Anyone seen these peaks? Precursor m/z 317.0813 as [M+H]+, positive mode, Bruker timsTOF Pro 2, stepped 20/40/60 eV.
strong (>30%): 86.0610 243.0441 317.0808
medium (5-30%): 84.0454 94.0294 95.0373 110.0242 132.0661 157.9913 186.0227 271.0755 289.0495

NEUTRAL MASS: 316.0729
PRECURSOR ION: C12H17N2O6S+
FRAGMENTS: 271.0755 C11H15N2O4S+, 243.0441 C9H11N2O4S+, 86.0610 C4H8NO+
NEUTRAL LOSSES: CH2O2 (formic acid (or H2O + CO)) to 271.0755
FORMULA: C12H16N2O6S
RDBE: 6
GROUPS: carboxylic acid; sulfonamide; pyridine; morpholine
SMILES: CCOc1ccc(S(=O)(=O)N2CCOC(C(=O)O)C2)cn1
